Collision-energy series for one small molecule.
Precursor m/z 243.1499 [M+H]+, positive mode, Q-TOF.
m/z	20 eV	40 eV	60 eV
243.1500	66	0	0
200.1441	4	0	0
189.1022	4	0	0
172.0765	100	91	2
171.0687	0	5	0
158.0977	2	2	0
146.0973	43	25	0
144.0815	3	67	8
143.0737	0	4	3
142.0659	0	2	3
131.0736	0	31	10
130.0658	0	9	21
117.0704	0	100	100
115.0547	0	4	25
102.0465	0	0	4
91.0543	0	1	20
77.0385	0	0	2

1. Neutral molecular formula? C15H18N2O
2. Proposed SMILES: Cc1ccc2[nH]c(C(=O)NCC3CC3)cc2c1C
3. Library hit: N-(cyclopropylmethyl)-4,5-dimethyl-1H-indole-2-carboxamide
